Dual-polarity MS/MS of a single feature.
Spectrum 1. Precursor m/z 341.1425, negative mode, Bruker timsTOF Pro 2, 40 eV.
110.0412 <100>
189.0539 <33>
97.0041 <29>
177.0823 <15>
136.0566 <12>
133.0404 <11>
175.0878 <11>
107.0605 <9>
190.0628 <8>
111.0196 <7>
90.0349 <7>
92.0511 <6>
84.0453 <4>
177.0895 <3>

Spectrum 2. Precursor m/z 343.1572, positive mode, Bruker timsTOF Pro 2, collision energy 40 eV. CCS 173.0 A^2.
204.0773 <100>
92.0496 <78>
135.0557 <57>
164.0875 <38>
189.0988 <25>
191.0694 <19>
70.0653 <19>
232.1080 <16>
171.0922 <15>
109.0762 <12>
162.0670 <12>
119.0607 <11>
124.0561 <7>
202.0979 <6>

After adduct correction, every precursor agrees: 342.1498 from 341.1425 as [M-H]-; 342.1499 from 343.1572 as [M+H]+.
Which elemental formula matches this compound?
C18H19FN4O2
Fragment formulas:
from the [M+H]+ precursor, 204.0773 C10H10N3O2+, 191.0694 C9H9N3O2+, 164.0875 C10H11FN+, 135.0557 C7H7N2O+, 92.0496 C6H6N+
Write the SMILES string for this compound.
c1ccc(N2CCCC(NC(=O)NCc3ccccn3)C2=O)cc1F
